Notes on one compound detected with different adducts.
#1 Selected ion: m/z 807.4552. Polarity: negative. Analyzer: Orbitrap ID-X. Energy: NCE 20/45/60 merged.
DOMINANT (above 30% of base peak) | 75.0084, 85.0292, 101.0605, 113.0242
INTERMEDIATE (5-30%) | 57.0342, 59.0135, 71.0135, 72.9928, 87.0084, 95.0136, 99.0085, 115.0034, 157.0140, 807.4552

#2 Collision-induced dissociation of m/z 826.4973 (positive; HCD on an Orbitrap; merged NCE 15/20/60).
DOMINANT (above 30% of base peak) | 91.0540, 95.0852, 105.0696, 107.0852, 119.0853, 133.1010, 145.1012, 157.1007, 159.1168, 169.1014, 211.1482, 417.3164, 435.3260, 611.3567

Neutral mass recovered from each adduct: 808.4625 from 807.4552 as [M-H]-, 808.4635 from 826.4973 as [M+NH4]+.
{"formula": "C43H68O14", "fragments": "from the [M+NH4]+ precursor, 435.3260 C30H43O2+, 211.1482 C16H19+, 145.1012 C11H13+, 119.0853 C9H11+, 105.0696 C8H9+", "smiles": "CCC(C)C(=O)OC1C(O)C2(COC(C)=O)C(O)CC3(C)C(=CCC4C5(C)CCC(OC6OC(C(=O)O)C(O)C(O)C6O)C(C)(CO)C5CCC43C)C2CC1(C)C", "name": "Gymnemic acid II", "main_family": "Apocynaceae"}
